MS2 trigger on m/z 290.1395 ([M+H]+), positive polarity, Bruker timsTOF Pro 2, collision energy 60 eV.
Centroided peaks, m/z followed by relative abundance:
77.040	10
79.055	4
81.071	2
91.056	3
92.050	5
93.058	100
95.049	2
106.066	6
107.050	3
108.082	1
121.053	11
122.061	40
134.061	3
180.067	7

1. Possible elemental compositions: C7H21FN5O4P (+2.4 ppm), C16H19NO4 (+2.8 ppm), C11H19F4NO3 (+7.3 ppm), C13H23NO4S (-8.8 ppm); 23 CHNOPSFCl formulas within 10 ppm
2. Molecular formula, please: C16H19NO4
3. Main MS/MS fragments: 180.067 C9H10NO3+, 122.061 C7H8NO+, 121.053 C7H7NO+, 93.058 C6H7N+, 77.040 C6H5+
4. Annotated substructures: carboxylic acid; amide; benzene ring
5. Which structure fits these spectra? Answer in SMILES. Cc1cc(OCC(=O)O)ccc1NC(=O)CC1C=CCC1
